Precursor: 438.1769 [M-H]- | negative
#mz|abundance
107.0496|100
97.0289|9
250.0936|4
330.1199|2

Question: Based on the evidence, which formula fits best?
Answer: C22H25N5O5
Question: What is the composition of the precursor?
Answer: C22H24N5O5-
Question: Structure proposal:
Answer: Cc1ccccc1OCC(O)Cn1c(NCc2ccco2)nc2c1c(=O)n(C)c(=O)n2C
Question: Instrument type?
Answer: Orbitrap ID-X
Question: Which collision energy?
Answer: NCE 30%
